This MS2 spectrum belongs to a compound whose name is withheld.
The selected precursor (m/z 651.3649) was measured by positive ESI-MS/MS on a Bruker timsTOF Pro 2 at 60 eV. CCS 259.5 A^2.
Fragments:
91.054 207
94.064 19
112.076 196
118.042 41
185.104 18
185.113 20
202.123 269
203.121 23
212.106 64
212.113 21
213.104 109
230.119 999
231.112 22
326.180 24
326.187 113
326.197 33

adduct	[2M+H]+
formula	C19H23N3O2
smiles	Cc1cc(C)n(Cc2ccc(C(=O)N3CC(O)C4(CC4)C3)cc2)n1
name	5-{4-[(3,5-dimethyl-1H-pyrazol-1-yl)methyl]benzoyl}-5-azaspiro[2.4]heptan-7-ol
